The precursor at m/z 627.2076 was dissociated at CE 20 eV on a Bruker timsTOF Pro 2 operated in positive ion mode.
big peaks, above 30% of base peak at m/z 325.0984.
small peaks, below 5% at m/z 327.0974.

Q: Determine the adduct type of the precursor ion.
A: [2M+Na]+
Q: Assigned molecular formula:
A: C16H18N2O2S
Q: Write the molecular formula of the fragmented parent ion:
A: C32H36N4NaO4S2+
Q: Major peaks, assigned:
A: 325.0984 C16H18N2NaO2S+
